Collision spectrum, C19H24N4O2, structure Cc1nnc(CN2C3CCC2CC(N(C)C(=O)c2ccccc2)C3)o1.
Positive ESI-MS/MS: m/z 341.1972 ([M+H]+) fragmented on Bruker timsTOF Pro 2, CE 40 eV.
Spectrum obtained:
high (30-100%) | 82.0651 105.0337
mid (5-30%) | 77.0385 122.0966 176.1077
low (0-5%) | 67.0418
